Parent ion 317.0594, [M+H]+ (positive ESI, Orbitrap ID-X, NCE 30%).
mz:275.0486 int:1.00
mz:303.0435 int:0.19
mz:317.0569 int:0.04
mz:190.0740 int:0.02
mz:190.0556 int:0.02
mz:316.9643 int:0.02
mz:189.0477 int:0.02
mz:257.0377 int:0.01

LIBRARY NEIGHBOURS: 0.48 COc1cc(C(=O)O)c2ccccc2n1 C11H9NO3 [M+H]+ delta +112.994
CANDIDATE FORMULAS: C15H12N2O4S (+1.1 ppm), C14H10FN4O2P (-1.3 ppm), C12H16ClF3O2S (+3.0 ppm), C9H13N6O3PS (+4.4 ppm); 43 CHNOPSFCl formulas within 5 ppm
FORMULA: C15H12N2O4S
SMILES: COC(=O)c1ccc2c(ccn2S(=O)(=O)c2ccccc2)n1
